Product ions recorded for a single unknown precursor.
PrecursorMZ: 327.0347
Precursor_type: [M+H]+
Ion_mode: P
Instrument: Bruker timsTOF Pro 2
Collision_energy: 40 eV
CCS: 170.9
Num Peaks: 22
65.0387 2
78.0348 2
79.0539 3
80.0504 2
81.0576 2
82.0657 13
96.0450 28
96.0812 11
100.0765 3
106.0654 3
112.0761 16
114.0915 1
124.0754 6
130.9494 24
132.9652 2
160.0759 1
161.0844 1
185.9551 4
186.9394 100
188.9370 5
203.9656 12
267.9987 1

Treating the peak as [M+H]+ leaves a neutral of 327.0347 - 1.0073 = 326.0274 Da.
The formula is C13H15BrN2O3 (+2.5 ppm, RDBE 7).
Identify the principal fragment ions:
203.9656 C6H7BrNO2+, loss of C7H9NO
186.9394 C6H4BrO2+, loss of C7H12N2O
130.9494 C4H4Br+, loss of C9H12N2O3
112.0761 C6H10NO+, loss of C7H6BrNO2
96.0812 C6H10N+, loss of C7H6BrNO3
96.0450 C5H6NO+, loss of C8H10BrNO2
82.0657 C5H8N+, loss of C8H8BrNO3
Annotation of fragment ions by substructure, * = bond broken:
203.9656 *NC(=O)c1cc(C)c(Br)o1
186.9394 *C(=O)c1cc(C)c(Br)o1
112.0761 *c1c(CC)noc1C
Conclusion: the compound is CCc1noc(C)c1CNC(=O)c1cc(C)c(Br)o1, formula C13H15BrN2O3.
